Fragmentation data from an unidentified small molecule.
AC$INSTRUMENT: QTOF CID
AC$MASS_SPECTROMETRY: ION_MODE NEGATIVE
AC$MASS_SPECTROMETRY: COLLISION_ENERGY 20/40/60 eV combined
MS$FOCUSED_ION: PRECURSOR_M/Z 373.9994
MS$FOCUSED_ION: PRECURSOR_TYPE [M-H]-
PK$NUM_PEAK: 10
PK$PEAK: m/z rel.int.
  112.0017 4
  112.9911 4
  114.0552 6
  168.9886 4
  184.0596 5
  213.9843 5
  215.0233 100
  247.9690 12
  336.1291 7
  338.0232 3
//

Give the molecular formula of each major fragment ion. 338.0232 C13H12ClF3NO2S-; 184.0596 C6H9F3NO2-; 168.9886 C8H6ClS-; 114.0552 C5H8NO2-. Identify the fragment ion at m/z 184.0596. C6H9F3NO2-. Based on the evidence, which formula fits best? C13H14Cl2F3NO2S. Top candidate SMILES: O=C(CSCc1ccc(Cl)cc1Cl)NCCC(O)C(F)(F)F. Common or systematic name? 2-{[(2,4-dichlorophenyl)methyl]sulfanyl}-N-(4,4,4-trifluoro-3-hydroxybutyl)acetamide.
